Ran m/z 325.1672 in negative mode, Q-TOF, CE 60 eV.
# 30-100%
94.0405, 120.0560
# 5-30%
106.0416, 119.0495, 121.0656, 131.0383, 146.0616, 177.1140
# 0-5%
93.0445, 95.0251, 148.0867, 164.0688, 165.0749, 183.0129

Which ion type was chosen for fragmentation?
[M-H]-
If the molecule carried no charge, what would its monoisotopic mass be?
326.1743
Calculated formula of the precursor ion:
C18H21N4O2-
Exercise: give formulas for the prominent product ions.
177.1140 C9H13N4-; 146.0616 C9H8NO-; 121.0656 C8H9O-; 120.0560 C6H6N3-; 119.0495 C8H7O-; 106.0416 C5H4N3-; 94.0405 C4H4N3-
Which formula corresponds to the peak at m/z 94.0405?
C4H4N3-
Interpret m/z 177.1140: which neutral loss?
C9H8O2
Write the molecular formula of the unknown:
C18H22N4O2
Rings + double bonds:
10
Can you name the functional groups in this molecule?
amide; phenol; aniline nitrogen; benzene ring; piperidine
SMILES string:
O=C(c1ccc(CC)cc1O)N1CCC(Nc2cccnn2)CC1
